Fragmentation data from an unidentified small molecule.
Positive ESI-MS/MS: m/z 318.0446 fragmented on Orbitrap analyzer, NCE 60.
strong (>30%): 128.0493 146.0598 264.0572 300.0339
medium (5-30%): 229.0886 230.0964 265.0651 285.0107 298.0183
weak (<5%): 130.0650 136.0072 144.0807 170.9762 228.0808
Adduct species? [M+H]+
Exact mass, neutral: 317.0374
Which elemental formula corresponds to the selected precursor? C17H14Cl2NO+
Assigned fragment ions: 300.0339 C17H12Cl2N+, 265.0651 C17H12ClN+, 264.0572 C17H11ClN+, 230.0964 C17H12N+, 128.0493 C9H6N+
m/z 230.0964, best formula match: C17H12N+
Characteristic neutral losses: H2O (water) to 300.0339
Best-fit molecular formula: C17H13Cl2NO
What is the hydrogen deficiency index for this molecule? 11
Substructures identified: alcohol, benzene ring, pyridine, aryl chloride
Top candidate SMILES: OC(Cc1ccc2ccccc2n1)c1ccc(Cl)c(Cl)c1
